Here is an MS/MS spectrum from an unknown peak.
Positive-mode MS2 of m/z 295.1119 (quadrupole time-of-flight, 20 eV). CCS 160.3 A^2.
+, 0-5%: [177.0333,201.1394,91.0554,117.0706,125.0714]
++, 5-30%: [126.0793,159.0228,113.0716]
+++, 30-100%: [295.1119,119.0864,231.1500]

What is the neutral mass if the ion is [M+H]+? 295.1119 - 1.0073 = 294.1046 Da.
At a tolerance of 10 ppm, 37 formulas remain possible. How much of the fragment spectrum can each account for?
C11H19FN2O4S -1.1 ppm, 99%
C12H12F2N6O +1.9 ppm, 61%
C14H18N2O3S +2.8 ppm, 100%
C8H19N6O2PS +6.3 ppm, 96%
C11H16F2N2O5 +6.4 ppm, 60%
Fragment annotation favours C14H18N2O3S, with a +2.8 ppm error and RDBE of 7.
Can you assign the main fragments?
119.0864 C9H11+, loss of C5H8N2O3S
113.0716 C5H9N2O+, loss of C9H10O2S
Likely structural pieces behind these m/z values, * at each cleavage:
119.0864 *CCc1ccc(C)cc1
113.0716 *c1ncc(CO)n1C
What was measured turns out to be Cc1ccc(CCS(=O)(=O)c2ncc(CO)n2C)cc1, i.e. C14H18N2O3S.
